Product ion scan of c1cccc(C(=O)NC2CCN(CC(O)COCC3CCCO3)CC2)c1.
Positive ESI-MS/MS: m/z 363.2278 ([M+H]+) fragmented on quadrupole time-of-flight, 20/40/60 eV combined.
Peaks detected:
picco 363.229: 100 C20H31N2O4+ / picco 105.034: 31 C7H5O+ /
picco 98.097: 24 C6H12N+ / picco 174.092: 10 C11H12NO+ /
picco 77.039: 9 C6H5+ / picco 188.108: 7 C12H14NO+ /
picco 242.176: 6 C13H24NO3+ / picco 261.161: 6 C15H21N2O2+ /
picco 122.097: 5 C8H12N+ / picco 217.134: 4 C13H17N2O+
Collision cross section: 189.0
